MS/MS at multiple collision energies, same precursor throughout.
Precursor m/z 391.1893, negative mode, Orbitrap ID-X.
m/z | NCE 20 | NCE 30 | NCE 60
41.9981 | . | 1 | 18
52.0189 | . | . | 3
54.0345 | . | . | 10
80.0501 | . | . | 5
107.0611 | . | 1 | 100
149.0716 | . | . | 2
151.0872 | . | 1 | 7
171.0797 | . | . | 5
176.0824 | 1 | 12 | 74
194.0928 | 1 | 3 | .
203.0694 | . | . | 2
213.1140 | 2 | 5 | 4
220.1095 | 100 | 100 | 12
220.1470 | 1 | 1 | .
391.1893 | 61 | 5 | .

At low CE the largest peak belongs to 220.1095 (C11H14N3O2-); by high CE, 107.0611 (C6H7N2-) is largest.
Question: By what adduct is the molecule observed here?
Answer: [M-H]-
Question: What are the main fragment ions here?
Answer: 220.1095 C11H14N3O2-; 176.0824 C9H10N3O-; 107.0611 C6H7N2-; 41.9981 CNO-
Question: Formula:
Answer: C21H24N6O2
Question: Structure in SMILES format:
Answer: CC1Cc2c(C(=O)N3CCn4c(Cc5ccccc5)nnc4C3)n[nH]c2C(C)O1
